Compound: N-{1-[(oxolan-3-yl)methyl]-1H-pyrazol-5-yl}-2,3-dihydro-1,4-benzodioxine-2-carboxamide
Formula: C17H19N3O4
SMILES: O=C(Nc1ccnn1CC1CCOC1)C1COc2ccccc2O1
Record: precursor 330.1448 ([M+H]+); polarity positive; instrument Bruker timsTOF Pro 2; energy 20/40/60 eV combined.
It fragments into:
84.056 4
96.056 8
109.040 22
120.056 7
135.044 5
138.067 4
148.087 2
150.067 3
168.113 16
194.092 4
204.113 8
220.106 14
222.124 42
330.145 100
Collision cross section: 172.5
